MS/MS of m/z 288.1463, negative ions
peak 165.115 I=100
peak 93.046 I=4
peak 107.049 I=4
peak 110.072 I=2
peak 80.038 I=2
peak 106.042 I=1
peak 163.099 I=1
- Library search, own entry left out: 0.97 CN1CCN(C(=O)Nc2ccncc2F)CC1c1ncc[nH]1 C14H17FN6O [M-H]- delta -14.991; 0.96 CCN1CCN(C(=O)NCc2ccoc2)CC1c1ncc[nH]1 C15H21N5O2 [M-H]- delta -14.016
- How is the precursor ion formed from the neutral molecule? [M-H]-
- Anyone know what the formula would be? C14H19N5O2
- Note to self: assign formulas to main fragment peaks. 165.115 C8H13N4-; 93.046 C5H5N2-
- Which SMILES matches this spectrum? C1CN(C(=O)NCc2ccoc2)CC(c2ncc[nH]2)N1C
- Instrument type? Bruker timsTOF Pro 2
- Which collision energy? stepped 20/40/60 eV
- CCS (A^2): 166.1
